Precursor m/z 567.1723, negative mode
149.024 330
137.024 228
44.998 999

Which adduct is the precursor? [M+HCOO]-
Neutral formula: C25H30O12
Based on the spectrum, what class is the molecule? Phenylpropanoids and polyketides > Tannins
What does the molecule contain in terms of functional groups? ester; alcohol; methoxy; glycoside; benzene ring
Write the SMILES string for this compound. O1C(CO)C(O)C(O)C(O)C1Oc1cc(OC(=O)c2c(C)cc(OC)cc2OC)cc(C)c1C(=O)OC
Instrument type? Orbitrap ID-X
Collision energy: NCE 60
